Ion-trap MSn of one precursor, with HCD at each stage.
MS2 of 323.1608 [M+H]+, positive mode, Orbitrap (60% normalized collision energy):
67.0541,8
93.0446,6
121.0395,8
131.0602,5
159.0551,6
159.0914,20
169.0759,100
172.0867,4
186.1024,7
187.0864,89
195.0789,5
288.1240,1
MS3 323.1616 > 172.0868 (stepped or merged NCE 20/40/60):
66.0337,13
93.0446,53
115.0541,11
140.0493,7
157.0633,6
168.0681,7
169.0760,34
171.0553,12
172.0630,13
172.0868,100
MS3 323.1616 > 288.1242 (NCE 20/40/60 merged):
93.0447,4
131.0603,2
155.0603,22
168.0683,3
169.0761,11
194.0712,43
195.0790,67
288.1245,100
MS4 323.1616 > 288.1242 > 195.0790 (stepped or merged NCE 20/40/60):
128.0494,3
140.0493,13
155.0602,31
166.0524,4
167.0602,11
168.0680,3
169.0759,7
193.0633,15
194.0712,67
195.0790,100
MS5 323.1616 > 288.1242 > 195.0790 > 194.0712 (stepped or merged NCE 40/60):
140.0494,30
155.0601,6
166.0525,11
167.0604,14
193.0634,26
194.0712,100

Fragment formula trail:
C17H19N6O+ -(C7H9N3O)-> C10H10N3+
C17H19N6O+ -(H5NO)-> C17H14N5+
{"formula": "C17H18N6O", "name": "4-(4-{[1,2,4]triazolo[4,3-a]pyridin-3-yl}piperidin-1-yl)pyridine-3-carboxamide", "smiles": "c1(C(N)=O)cnccc1N1CCC(c2nnc3ccccn23)CC1"}
